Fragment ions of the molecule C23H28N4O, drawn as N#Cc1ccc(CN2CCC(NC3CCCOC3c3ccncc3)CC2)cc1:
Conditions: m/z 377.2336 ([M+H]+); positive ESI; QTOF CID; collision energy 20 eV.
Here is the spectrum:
Intense (over 30%): 197.108 [C13H13N2+],377.234 [C23H29N4O+] | Moderate (5 to 30%): 162.092 [C10H12NO+],171.092 [C11H11N2+],199.123 [C13H15N2+],219.150 [C13H19N2O+] | Faint (up to 5%): 233.167 [C14H21N2O+]
CCS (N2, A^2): 185.6
